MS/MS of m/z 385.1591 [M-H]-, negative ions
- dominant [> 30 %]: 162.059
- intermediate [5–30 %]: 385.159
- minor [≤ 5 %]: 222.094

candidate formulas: C21H26N2O3S (-0.1 ppm), C21H29ClF2S (+4.5 ppm), C19H23FN6S (-6.5 ppm); 98 CHNOPSFCl formulas within 10 ppm
formula: C21H26N2O3S
precursor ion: C21H25N2O3S-
groups: sulfone; urea; benzene ring
smiles: Cc1cc(CNC(=O)N2CCS(=O)(=O)CC(C)C2)ccc1-c1ccccc1
instrument: Bruker timsTOF Pro 2
collision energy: 20 eV
ccs: 196.4
